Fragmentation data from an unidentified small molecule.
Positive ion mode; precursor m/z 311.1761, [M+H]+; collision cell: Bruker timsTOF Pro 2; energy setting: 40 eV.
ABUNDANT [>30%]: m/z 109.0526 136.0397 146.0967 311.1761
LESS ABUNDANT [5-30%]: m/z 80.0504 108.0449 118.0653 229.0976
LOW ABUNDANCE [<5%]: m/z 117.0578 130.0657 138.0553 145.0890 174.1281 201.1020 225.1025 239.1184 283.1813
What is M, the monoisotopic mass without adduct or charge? 310.1681
Which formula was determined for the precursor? C19H23N2O2+
Any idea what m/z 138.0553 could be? C7H8NO2+
So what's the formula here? C19H22N2O2
Substructure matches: amide; benzene ring; pyridine
Q: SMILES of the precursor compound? c12ccccc1C(CC)(CC)CN2C(=O)c1ccn(C)c(=O)c1
